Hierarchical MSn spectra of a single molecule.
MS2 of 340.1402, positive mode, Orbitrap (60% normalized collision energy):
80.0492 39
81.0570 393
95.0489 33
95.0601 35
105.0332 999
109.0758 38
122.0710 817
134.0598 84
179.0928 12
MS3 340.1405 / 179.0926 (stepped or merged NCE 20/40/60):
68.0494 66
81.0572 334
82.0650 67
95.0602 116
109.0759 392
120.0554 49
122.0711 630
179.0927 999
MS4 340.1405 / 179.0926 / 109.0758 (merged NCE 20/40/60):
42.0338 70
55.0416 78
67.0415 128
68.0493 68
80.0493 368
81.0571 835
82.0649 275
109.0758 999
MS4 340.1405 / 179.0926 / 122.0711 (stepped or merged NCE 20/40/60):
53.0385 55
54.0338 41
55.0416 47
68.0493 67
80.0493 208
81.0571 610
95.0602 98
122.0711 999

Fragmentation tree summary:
C17H18N5O3+, minus C9H7NO2 gives C8H11N4O+, minus C2H3NO gives C6H8N3+
1. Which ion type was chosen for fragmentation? [M+H]+
2. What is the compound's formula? C17H17N5O3
3. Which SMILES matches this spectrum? Cn1cccc1-c1noc(CNC(=O)CNC(=O)c2ccccc2)n1
